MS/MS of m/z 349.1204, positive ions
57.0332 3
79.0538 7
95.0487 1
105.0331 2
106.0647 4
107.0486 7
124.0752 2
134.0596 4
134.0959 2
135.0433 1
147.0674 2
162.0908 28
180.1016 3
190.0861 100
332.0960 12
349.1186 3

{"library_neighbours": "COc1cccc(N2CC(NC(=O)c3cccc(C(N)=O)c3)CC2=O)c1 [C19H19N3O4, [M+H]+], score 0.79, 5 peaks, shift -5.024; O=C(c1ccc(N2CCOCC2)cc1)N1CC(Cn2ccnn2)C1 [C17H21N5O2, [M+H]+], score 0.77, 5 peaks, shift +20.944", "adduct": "[M+NH4]+", "neutral_mass": "331.0878", "candidate_formulas": "C7H19Cl2N9S (+1.4 ppm), C8H16F2N5O5P (+2.6 ppm), C12H15ClF5N3 (-2.7 ppm), C17H17NO4S (-3.8 ppm), C9H19ClFN5O3S (-4.7 ppm); 36 CHNOPSFCl formulas within 5 ppm", "formula": "C17H17NO4S", "smiles": "CCC(=O)Nc1cc(C(=O)OCC(=O)c2cccs2)ccc1C", "instrument": "Orbitrap ID-X", "collision_energy": "NCE 15/20/60 merged"}
